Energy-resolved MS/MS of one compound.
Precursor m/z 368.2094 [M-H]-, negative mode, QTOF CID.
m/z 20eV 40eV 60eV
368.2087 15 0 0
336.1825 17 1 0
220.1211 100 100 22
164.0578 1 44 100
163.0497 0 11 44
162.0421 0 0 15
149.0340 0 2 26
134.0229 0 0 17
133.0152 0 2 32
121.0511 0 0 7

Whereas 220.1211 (C10H14N5O-) is the most intense fragment under gentle conditions, 164.0578 (C6H6N5O-) prevails under harsh ones.
1. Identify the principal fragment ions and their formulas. 336.1825 C19H22N5O-, 220.1211 C10H14N5O-, 164.0578 C6H6N5O-, 162.0421 C6H4N5O-, 133.0152 C5HN4O-
2. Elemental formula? C20H27N5O2
3. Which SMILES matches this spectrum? COCC(Cc1ccccc1)N(C)c1nc2c(cnn2C(C)(C)C)c(=O)[nH]1
